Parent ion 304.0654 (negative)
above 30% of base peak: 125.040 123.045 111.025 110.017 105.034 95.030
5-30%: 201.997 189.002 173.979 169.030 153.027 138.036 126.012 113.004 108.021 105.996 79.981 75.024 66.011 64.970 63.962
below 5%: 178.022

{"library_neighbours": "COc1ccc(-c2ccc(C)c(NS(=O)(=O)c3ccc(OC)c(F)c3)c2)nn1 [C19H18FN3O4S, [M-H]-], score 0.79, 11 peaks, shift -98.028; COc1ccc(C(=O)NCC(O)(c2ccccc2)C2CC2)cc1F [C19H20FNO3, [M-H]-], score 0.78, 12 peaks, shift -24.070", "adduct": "[M-H]-", "candidate_formulas": "C8H15N7O2S2 (-0.6 ppm), C15H15NO4S (+1.6 ppm), C12H16FNO5S (-2.1 ppm); 24 CHNOPSFCl formulas within 5 ppm", "formula": "C12H16FNO5S", "smiles": "CCCN(CC(=O)O)S(=O)(=O)c1ccc(OC)c(F)c1", "instrument": "Orbitrap ID-X", "collision_energy": "NCE 60%"}
